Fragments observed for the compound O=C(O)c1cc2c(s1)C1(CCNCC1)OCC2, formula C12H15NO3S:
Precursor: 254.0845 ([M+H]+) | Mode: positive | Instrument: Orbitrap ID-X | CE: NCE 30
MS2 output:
m_z = [42.0339,44.0496,155.0163,163.0579,167.0165,196.0430,207.0479,254.0849]
intensity = [6,15,12,3,4,100,4,9]
ann = ["C2H4N+","C2H6N+","C7H7O2S+","C10H11S+","C8H7O2S+","C9H10NO2S+","C11H11O2S+","C12H16NO3S+"]
